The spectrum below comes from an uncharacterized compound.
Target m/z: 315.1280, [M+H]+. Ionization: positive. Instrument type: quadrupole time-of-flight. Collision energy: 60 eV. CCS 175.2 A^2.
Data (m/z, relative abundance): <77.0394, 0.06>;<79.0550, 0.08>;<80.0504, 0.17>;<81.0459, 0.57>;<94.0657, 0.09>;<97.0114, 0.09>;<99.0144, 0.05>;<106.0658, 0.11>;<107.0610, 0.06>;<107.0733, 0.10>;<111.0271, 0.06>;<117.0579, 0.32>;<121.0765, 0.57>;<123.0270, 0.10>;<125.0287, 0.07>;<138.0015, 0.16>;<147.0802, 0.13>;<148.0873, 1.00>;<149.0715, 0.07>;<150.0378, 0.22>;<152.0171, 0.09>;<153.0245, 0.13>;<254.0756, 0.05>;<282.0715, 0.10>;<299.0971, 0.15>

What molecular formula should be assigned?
C16H18N4OS
Substructure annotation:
thiophene; pyrimidine
Common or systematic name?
2-[(4,6-dimethylpyrimidin-2-yl)methyl]-5-(propan-2-yl)-3H,4H-thieno[2,3-d]pyrimidin-4-one
What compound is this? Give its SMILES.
Cc1cc(C)nc(Cc2nc3scc(C(C)C)c3c(=O)[nH]2)n1
